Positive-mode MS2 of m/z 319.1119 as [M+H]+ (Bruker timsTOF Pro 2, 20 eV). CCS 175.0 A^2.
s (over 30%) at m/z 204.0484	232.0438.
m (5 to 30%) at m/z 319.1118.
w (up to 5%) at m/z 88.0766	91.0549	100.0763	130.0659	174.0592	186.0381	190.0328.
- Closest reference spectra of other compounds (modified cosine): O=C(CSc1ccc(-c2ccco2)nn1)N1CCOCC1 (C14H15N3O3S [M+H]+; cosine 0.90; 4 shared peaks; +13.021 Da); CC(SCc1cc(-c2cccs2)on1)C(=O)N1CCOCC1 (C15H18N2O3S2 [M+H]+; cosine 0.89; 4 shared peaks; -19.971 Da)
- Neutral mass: 318.1038
- What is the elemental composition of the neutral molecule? C16H18N2O3S
- Give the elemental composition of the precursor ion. C16H19N2O3S+
- Candidate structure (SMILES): O=C(CSCc1cc(-c2ccccc2)on1)N1CCOCC1
